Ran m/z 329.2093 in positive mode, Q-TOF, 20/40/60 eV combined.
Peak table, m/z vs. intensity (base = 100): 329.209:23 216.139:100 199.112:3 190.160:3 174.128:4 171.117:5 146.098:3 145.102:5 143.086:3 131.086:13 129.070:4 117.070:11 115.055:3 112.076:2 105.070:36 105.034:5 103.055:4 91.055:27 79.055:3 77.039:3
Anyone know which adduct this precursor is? [M+H]+
Which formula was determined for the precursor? C17H25N6O+
Which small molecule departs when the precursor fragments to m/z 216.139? C3H7N5
Informative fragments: 77.039 = phenyl
Best-fit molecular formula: C17H24N6O
Report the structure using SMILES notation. Cn1nnc(CNC(=O)N2CCCC(C)(c3ccccc3)CC2)n1
